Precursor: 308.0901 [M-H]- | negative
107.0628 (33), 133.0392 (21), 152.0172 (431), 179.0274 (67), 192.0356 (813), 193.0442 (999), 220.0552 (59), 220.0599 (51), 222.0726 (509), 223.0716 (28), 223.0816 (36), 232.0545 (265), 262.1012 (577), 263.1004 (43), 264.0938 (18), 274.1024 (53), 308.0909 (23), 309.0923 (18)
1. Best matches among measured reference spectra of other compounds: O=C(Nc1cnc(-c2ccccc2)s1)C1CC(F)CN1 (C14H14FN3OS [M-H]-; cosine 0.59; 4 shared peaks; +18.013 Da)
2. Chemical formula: C14H19N3OS2
3. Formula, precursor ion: C14H18N3OS2-
4. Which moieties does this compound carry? tertiary amine, thioether, thiophene, pyrimidine
5. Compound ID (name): 5,6-dimethyl-2-{[methyl(thiolan-3-yl)amino]methyl}-3H,4H-thieno[2,3-d]pyrimidin-4-one
6. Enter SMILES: Cc1sc2nc(CN(C)C3CCSC3)[nH]c(=O)c2c1C
7. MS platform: Bruker timsTOF Pro 2
8. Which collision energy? 40 eV
9. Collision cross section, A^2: 174.9
